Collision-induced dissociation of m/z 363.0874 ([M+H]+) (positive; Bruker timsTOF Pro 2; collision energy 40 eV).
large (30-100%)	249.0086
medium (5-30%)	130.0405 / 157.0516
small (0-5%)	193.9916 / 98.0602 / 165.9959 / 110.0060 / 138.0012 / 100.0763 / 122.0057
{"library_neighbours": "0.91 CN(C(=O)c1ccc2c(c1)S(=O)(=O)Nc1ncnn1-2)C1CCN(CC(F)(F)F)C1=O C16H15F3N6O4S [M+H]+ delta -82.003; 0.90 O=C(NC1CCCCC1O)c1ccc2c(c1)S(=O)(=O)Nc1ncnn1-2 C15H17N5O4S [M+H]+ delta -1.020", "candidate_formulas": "C14H14N6O4S (+1.1 ppm), C13H25Cl2O5P (-4.3 ppm), C18H18O6S (-6.3 ppm), C18H16ClFN2O3 (-8.9 ppm); 136 CHNOPSFCl formulas within 10 ppm", "formula": "C14H14N6O4S", "fragments": "249.0086 C9H5N4O3S+; 193.9916 C8H4NO3S+; 165.9959 C7H4NO2S+; 157.0516 C8H5N4+; 98.0602 C5H8NO+", "groups": "amide; lactam; sulfonamide; benzene ring", "smiles": "N1(C)CCC(NC(=O)c2ccc3c(c2)S(=O)(=O)Nc2ncnn2-3)C1=O"}
